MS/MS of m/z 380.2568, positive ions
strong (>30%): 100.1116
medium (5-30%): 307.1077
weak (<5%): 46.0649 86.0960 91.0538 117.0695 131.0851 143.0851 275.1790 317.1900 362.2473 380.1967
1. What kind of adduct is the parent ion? [M+H-2H2O]+
2. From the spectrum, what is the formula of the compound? C25H37NO4
3. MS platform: Orbitrap ID-X
4. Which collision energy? NCE 20%
